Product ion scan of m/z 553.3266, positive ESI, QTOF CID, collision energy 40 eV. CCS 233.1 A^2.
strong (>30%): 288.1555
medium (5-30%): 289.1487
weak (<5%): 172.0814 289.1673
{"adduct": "[2M+Na]+", "formula": "C15H23NO3", "precursor_ion": "C30H46N2NaO6+", "rdbe": "5"}
